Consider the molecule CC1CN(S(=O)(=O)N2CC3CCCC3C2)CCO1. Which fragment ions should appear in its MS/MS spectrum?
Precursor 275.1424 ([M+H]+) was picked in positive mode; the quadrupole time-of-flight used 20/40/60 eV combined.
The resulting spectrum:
70.065 (5), 77.039 (7), 79.055 (10), 81.070 (26), 82.065 (4), 84.081 (34), 91.055 (6), 93.071 (6), 98.061 (6), 100.076 (16), 101.084 (7), 110.097 (33), 112.113 (5), 164.038 (9), 174.059 (30), 275.143 (100)
